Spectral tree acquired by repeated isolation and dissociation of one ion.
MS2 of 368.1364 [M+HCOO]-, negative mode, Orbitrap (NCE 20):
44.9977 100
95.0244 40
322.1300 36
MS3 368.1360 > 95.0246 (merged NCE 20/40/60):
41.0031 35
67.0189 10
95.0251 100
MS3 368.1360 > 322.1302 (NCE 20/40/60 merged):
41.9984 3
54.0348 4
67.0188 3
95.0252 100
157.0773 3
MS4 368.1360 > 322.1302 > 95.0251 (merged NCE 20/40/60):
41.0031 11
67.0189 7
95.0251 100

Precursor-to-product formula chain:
C18H18N5O4- -(C14H15N3O3)-> C4H3N2O-
C18H18N5O4- -(CH2O2)-> C17H16N5O2- -(C13H13N3O)-> C4H3N2O-
Formula: C17H17N5O2
Smiles: Cn1nc(-c2ccccc2)cc1C(=O)NCCn1ncccc1=O
